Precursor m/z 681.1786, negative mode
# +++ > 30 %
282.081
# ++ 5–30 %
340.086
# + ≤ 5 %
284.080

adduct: [2M-H]-
neutral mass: 341.0933
formula: C15H19NO6S
fragments: 340.086 C15H18NO6S-, 282.081 C13H16NO4S-
smiles: C(Oc1ccc(S(=O)(=O)N2CCOCC3(CC3)C2)cc1)C(=O)O
name: 2-(4-{5-oxa-8-azaspiro[2.6]nonane-8-sulfonyl}phenoxy)acetic acid
instrument: Bruker timsTOF Pro 2
collision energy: 40 eV
ccs: 253.3
